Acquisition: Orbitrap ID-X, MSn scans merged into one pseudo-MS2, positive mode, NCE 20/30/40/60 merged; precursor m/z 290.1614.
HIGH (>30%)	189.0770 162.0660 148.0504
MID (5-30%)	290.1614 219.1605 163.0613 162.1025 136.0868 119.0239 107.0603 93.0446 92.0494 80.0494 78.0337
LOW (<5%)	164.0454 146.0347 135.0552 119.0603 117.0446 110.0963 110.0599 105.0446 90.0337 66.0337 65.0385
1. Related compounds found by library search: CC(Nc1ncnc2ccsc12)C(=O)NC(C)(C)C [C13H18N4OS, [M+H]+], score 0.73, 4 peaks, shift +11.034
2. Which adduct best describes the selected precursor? [M+H]+
3. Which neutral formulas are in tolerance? C14H19N5O2 (+0.9 ppm), C9H22F3N5S (-2.3 ppm), C11H20FN5O3 (-3.1 ppm), C12H24N3O3P (-4.9 ppm); 7 CHNOPSFCl formulas within 5 ppm
4. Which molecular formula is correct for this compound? C14H19N5O2
5. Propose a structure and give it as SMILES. COCCN1CCN(c2nccc3c(=O)[nH]cnc23)CC1
